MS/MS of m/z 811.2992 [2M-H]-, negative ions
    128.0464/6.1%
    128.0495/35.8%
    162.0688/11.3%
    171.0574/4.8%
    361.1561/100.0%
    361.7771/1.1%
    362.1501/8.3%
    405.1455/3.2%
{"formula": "C23H22N2O5", "precursor_ion": "C46H43N4O10-", "fragments": "361.1561 C22H21N2O3-; 171.0574 C10H7N2O-; 128.0495 C9H6N-", "smiles": "COc1cc2c(cc1OC)C(CC(=O)O)N(C(=O)c1cncc3ccccc13)CC2", "instrument": "Bruker timsTOF Pro 2", "collision_energy": "60 eV", "ccs": "272.4"}
